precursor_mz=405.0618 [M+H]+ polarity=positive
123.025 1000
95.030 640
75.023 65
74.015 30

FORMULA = C19H18BrFN2O2
FRAGMENTS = 123.025 C7H4FO+; 95.030 C6H4F+; 75.023 C6H3+
NAME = N-(3-bromophenyl)-1-(4-fluorobenzoyl)piperidine-4-carboxamide
SMILES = O=C(Nc1cccc(Br)c1)C1CCN(C(=O)c2ccc(F)cc2)CC1
INSTRUMENT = Bruker timsTOF Pro 2
COLLISION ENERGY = 60 eV
CCS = 189.2
